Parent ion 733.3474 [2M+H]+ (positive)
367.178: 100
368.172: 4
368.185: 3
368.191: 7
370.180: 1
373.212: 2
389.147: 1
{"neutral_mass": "366.1692", "formula": "C20H22N4O3", "fragments": "367.178 C20H23N4O3+", "instrument": "Bruker timsTOF Pro 2", "collision_energy": "20 eV", "ccs": "274.0"}
